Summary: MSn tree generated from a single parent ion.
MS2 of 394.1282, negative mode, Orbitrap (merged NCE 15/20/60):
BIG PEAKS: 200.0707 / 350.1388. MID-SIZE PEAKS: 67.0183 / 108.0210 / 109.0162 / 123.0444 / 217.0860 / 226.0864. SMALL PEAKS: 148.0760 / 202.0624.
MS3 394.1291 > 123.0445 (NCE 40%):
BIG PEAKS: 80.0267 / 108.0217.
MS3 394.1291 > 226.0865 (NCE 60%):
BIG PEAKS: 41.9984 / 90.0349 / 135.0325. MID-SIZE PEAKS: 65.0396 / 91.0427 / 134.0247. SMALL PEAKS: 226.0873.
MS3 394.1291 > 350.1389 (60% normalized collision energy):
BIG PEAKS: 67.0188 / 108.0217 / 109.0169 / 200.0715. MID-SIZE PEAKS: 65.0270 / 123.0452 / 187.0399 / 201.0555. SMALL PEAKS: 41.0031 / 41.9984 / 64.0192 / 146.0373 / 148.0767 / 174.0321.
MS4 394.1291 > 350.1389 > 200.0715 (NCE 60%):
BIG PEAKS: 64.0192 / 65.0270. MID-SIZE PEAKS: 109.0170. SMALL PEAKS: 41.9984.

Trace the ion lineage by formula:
C22H20NO6- -(C8H8O4)-> C14H12NO2-
C22H20NO6- -(CO2)-> C21H20NO4- -(C9H10O2)-> C12H10NO2-
Anyone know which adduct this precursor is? [M-H]-. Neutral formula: C22H21NO6. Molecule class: Organic acids and derivatives > Carboxylic acids and derivatives. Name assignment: 2-[3-(7-METHOXY-4-METHYL-2-OXO-2H-CHROMEN-3-YL)PROPANAMIDO]-2-PHENYLACETIC ACID. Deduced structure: COc1ccc2c(C)c(CCC(=O)NC(C(=O)O)c3ccccc3)c(=O)oc2c1.
